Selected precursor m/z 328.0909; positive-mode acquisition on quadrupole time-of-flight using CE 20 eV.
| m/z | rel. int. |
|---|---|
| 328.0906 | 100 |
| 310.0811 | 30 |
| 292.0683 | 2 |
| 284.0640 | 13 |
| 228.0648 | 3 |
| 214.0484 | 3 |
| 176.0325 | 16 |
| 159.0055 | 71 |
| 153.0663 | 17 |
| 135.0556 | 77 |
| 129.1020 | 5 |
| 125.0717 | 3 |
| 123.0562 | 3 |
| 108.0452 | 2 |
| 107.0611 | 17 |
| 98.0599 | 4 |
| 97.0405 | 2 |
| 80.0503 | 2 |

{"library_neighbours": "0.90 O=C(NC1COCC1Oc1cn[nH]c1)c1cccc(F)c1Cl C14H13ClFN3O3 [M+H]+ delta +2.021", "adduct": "[M+H]+", "neutral_mass": "327.0831", "candidate_formulas": "C14H12F3N3O3 (+1.7 ppm), C12H17N5O2S2 (+3.8 ppm), C7H17F4N5OS2 (+7.8 ppm), C12H11F6N3O (+9.1 ppm); 71 CHNOPSFCl formulas within 10 ppm", "formula": "C14H12F3N3O3", "precursor_ion": "C14H13F3N3O3+", "fragments": "310.0811 C14H11F3N3O2+, 284.0640 C12H9F3N3O2+, 214.0484 C10H7F3NO+, 176.0325 C7H5F3NO+, 159.0055 C7H2F3O+, 153.0663 C7H9N2O2+, 135.0556 C7H7N2O+, 98.0599 C5H8NO+", "neutral_losses": "H2O (water) to 310.0811", "groups": "amide; benzene ring; pyrazole; aryl fluoride", "smiles": "O=C(NC1COCC1Oc1cn[nH]c1)c1cc(F)c(F)c(F)c1"}
